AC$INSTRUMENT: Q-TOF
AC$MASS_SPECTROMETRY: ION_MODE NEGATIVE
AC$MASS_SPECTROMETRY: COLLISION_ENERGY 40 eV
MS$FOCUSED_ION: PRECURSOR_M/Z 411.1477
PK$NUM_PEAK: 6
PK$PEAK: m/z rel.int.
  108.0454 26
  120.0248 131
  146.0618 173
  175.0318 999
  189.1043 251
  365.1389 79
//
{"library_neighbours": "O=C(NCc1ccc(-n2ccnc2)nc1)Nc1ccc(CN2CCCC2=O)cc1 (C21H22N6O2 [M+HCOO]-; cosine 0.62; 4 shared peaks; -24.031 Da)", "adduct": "[M+HCOO]-", "neutral_mass": "366.1492", "formula": "C20H19FN4O2", "fragments": "365.1389 C20H18FN4O2-, 175.0318 C9H4FN2O-, 120.0248 C7H3FN-", "neutral_losses": "CH2O2 (formic acid from the adduct) to 365.1389", "smiles": "N#Cc1ccc(CNC(=O)N2CC3CC(C2)c2cccc(=O)n2C3)cc1F"}
